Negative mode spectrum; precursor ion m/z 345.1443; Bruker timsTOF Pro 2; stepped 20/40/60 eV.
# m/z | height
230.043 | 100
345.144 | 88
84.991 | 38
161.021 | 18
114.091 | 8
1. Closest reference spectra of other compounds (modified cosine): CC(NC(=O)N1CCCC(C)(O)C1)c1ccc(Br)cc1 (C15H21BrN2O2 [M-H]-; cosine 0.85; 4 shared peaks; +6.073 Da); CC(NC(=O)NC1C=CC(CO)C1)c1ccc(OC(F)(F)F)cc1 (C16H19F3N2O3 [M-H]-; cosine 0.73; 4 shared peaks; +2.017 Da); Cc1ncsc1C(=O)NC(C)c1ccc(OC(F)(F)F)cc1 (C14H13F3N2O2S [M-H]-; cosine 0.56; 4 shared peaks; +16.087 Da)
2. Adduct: [M-H]-
3. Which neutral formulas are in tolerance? C11H19FN8O4 (+0.7 ppm), C16H21F3N2O3 (+3.3 ppm), C14H26N4O2S2 (+5.4 ppm), C21H21F3O (-8.3 ppm); 66 CHNOPSFCl formulas within 10 ppm
4. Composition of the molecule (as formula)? C16H21F3N2O3
5. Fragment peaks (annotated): 230.043 C10H7F3NO2-; 114.091 C6H12NO-; 84.991 CF3O-
6. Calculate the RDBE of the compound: 6
7. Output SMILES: N1(C(=O)NC(C)c2ccc(OC(F)(F)F)cc2)CC(C)OC(C)C1
